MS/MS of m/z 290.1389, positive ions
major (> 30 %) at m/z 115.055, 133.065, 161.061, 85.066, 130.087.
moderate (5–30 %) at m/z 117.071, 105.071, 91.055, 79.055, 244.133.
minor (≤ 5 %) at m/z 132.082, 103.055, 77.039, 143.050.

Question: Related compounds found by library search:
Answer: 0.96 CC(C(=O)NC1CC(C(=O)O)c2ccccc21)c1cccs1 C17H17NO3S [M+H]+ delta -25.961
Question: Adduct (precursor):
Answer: [M+H]+
Question: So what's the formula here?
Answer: C16H19NO4
Question: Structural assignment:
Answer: O=C(NC1(C(=O)O)CCc2ccccc21)C1CCCCO1
Question: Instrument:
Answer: Bruker timsTOF Pro 2
Question: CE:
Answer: 20/40/60 eV combined
Question: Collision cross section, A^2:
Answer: 245.2
